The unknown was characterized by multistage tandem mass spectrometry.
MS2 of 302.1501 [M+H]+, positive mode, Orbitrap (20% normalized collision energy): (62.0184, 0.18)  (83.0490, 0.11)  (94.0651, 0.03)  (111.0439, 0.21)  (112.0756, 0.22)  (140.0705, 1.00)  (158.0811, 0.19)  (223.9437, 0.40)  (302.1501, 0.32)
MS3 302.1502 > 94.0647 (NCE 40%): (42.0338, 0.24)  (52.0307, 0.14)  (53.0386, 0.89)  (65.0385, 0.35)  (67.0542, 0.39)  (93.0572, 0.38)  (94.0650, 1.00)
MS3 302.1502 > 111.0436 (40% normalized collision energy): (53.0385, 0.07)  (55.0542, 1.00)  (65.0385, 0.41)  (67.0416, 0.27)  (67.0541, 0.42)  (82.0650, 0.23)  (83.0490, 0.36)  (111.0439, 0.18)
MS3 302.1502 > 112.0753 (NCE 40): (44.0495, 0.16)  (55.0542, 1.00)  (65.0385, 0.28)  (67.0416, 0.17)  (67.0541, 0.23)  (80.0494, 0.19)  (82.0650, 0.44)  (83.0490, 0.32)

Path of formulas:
C16H20N3O3+ -(C10H12N2O3)-> C6H8N+
C16H20N3O3+ -(C10H10N2O2)-> C6H10NO+
FORMULA	C16H19N3O3
SMILES	CCOc1ccc(-c2noc(C34CNCC3COC4)n2)cc1
